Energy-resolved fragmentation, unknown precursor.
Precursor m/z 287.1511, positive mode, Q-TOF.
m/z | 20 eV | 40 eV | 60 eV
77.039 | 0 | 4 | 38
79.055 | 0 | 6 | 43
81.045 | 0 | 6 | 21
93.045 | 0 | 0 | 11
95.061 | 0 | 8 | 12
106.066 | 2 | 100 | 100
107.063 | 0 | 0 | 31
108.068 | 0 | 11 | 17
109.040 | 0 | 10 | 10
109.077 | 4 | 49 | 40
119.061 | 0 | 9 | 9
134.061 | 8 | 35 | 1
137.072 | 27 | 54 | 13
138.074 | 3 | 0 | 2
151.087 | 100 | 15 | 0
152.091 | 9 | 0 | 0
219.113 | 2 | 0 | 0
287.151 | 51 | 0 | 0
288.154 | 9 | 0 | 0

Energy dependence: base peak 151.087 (C8H11N2O+) at low CE -> 106.066 (C7H8N+) at high CE.
Adduct: [M+H]+
Fragments: 151.087 C8H11N2O+; 137.072 C7H9N2O+; 134.061 C8H8NO+; 109.077 C6H9N2+; 108.068 C6H8N2+; 107.063 C6H7N2+; 106.066 C7H8N+; 95.061 C5H7N2+
Formula: C15H18N4O2
Smiles: Cc1ccc(C(=O)NC2(c3ncc[nH]3)CCOC2)nc1C
